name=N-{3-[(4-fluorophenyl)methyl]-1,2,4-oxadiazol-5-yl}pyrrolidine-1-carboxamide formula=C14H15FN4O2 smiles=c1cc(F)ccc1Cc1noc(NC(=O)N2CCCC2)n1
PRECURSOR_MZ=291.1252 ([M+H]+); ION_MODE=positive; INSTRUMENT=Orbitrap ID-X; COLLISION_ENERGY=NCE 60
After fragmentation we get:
55.018 (3), 55.054 (91), 56.013 (16), 69.992 (4), 70.065 (5), 72.080 (4), 83.029 (6), 98.060 (42), 99.019 (2), 109.044 (100), 111.047 (4), 124.055 (16), 135.048 (8), 141.066 (3), 149.051 (4), 150.035 (4), 151.066 (3), 177.046 (3)
